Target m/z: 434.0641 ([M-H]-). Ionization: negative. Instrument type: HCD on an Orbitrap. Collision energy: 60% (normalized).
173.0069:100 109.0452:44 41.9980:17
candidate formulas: C16H22ClF4NO2S2 (-0.7 ppm), C21H19ClFNO4S (+1.5 ppm), C18H16F2N5O2PS (-3.8 ppm); 146 CHNOPSFCl formulas within 5 ppm
formula: C21H19ClFNO4S
fragments: 109.0452 C7H6F-; 41.9980 CNO-
diagnostic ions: 41.9980 = cyanate
smiles: Cc1cc(S(=O)(=O)C(CNC(=O)Cc2ccc(Cl)cc2)c2ccco2)ccc1F
name: 2-(4-chlorophenyl)-N-[2-(4-fluoro-3-methylbenzenesulfonyl)-2-(furan-2-yl)ethyl]acetamide
